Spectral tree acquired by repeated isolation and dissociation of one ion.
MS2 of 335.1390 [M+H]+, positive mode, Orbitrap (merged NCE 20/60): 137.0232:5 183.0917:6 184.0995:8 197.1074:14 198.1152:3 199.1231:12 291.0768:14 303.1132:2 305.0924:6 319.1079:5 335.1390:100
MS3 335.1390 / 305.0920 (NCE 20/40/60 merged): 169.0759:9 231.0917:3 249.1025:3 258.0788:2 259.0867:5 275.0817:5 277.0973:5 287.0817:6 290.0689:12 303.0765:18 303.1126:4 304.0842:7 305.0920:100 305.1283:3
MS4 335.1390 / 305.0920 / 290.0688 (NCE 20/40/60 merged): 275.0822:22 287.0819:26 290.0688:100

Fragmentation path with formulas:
C20H19N2O3+, minus C2H6 gives C18H13N2O3+, minus CH3 gives C17H10N2O3+
Q: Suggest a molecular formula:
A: C20H18N2O3
Q: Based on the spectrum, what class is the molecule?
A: Benzopyrans
Q: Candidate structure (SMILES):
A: CC(C)c1oc2cc(O)ccc2c(=O)c1-c1nc2ccccc2n1C
